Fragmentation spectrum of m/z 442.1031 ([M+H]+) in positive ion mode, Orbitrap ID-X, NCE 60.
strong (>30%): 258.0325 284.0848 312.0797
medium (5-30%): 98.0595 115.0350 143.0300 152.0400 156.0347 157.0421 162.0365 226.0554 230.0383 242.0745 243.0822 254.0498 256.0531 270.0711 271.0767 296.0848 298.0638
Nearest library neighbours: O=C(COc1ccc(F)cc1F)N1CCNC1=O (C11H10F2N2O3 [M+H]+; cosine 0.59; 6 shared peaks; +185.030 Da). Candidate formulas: C22H17F2N3O3S (-0.1 ppm), C21H19ClF3NO4 (+0.8 ppm), C14H24N3O9PS (-2.9 ppm), C14H30ClFNO5PS2 (-3.9 ppm), C18H20ClN3O8 (+4.4 ppm); 141 CHNOPSFCl formulas within 5 ppm. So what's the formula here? C22H17F2N3O3S. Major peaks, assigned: 312.0797 C16H14N3O2S+; 284.0848 C15H14N3OS+; 242.0745 C13H12N3S+; 226.0554 C13H10N2S+; 143.0300 C7H5F2O+. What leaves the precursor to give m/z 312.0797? C6H4F2O. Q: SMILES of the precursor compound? Cc1nc2scc(-c3cccc(NC(=O)COc4ccc(F)cc4F)c3)n2c(=O)c1C.
